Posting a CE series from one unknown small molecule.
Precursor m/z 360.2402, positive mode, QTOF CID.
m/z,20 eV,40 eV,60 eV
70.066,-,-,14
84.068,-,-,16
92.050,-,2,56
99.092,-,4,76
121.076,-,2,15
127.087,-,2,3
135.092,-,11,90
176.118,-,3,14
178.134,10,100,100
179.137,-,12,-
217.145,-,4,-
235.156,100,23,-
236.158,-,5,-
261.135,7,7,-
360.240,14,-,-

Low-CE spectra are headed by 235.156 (C12H19N4O+); high-CE spectra are headed by 178.134 (C10H16N3+).
adduct	[M+H]+
formula	C19H29N5O2
smiles	N(CC(=O)N1CCN(Cc2ccccn2)CC1)C(=O)NC1CCCCC1
